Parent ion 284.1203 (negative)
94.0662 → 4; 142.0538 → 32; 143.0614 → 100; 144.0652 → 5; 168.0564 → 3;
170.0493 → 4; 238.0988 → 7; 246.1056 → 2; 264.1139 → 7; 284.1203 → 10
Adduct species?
[M-H]-
Elemental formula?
C16H16FN3O
Precursor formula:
C16H15FN3O-
Assign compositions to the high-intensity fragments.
264.1139 C16H14N3O-, 238.0988 C14H12N3O-, 143.0614 C9H7N2-, 142.0538 C9H6N2-, 94.0662 C6H8N-
Proposed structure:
O=C(c1c[nH]c(-c2ccccc2)n1)N1CC2C(CF)C2C1
Which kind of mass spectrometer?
Bruker timsTOF Pro 2
Collision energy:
40 eV
Collision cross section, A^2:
171.7
